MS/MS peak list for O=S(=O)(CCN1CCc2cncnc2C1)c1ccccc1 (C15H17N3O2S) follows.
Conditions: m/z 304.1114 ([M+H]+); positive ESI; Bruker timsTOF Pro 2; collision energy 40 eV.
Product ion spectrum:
(92.0498, 4); (107.0602, 7); (108.0682, 4); (119.0605, 8); (120.0557, 4); (120.0679, 3); (121.0757, 3); (134.0715, 18); (135.0793, 35); (148.0874, 100); (162.1031, 35)
